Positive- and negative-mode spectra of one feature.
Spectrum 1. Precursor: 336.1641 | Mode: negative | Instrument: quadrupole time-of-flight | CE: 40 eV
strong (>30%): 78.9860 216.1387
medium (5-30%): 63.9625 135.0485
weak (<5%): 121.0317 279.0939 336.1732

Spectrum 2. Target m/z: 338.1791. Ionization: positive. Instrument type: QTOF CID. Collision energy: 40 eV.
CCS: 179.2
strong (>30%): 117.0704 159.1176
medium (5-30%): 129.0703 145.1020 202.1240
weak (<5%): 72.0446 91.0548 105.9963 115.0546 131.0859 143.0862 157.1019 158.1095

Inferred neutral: 337.1714 from 336.1641 as [M-H]-; 337.1718 from 338.1791 as [M+H]+
Question: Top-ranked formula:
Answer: C18H27NO3S
Question: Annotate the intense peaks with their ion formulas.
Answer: from the [M+H]+ precursor, 202.1240 C13H16NO+, 159.1176 C12H15+, 145.1020 C11H13+, 129.0703 C10H9+, 117.0704 C9H9+
Question: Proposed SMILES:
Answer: CC1(CNC(=O)CS(=O)(=O)C(C)(C)C)CCCc2ccccc21
